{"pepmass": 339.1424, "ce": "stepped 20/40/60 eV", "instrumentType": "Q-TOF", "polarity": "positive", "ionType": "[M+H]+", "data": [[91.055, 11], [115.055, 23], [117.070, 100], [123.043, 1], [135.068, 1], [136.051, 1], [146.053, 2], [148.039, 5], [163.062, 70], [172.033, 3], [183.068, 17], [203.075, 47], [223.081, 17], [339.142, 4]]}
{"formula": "C16H17F3N4O", "smiles": "CN(C(=O)Nc1cn(C)nc1C(F)(F)F)C1CCc2ccccc21"}
